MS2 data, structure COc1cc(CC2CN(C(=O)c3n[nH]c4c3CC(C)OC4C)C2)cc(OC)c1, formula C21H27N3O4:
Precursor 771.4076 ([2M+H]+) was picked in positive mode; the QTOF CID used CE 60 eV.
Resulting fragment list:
135.056, 0.058 "C7H7N2O+"; 161.071, 0.070 "C9H9N2O+"; 177.090, 0.022 "C11H13O2+"; 179.082, 1.000 "C9H11N2O2+"; 181.098, 0.088 "C9H13N2O2+"; 191.107, 0.421 "C12H15O2+"; 208.133, 0.140 "C12H18NO2+"; 368.197, 0.128 "C21H26N3O3+"; 386.207, 0.112 "C21H28N3O4+"
